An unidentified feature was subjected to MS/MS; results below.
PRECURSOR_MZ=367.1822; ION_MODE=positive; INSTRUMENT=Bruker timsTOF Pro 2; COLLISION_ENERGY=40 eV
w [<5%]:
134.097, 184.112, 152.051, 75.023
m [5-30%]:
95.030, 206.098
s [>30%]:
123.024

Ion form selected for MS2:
[M+H]+
Write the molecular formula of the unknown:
C22H23FN2O2
Putative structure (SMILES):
O=C(Nc1ccc2c(c1)CCC2)C1CCN(C(=O)c2ccc(F)cc2)CC1
